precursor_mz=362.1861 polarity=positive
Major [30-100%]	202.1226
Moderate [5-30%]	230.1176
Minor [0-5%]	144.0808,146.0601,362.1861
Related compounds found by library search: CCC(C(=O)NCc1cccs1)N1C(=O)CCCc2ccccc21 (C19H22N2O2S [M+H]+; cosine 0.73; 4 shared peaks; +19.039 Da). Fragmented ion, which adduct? [M+H]+. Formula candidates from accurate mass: C22H23N3O2 (-0.6 ppm), C12H29FN3O6P (+2.8 ppm), C9H28ClN9O2S (+3.6 ppm); 25 CHNOPSFCl formulas within 5 ppm. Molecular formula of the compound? C22H23N3O2. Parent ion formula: C22H24N3O2+. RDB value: 13. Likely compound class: Organic acids and derivatives > Carboxylic acids and derivatives > Amino acids, peptides, and analogues. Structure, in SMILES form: c1(NC(=O)C(CC(C)C)N2Cc3ccccc3C2=O)cccc2[nH]ccc12. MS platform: Orbitrap ID-X. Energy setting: 20% (normalized).
